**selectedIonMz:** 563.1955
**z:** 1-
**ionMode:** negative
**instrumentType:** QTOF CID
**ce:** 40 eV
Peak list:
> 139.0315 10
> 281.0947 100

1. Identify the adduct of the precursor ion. [2M-H]-
2. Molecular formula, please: C13H15FN2O4
3. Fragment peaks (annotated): 281.0947 C13H14FN2O4-, 139.0315 C6H4FN2O-
4. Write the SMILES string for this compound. c1ncc(F)cc1C(=O)NCC1(C(=O)O)CCOCC1
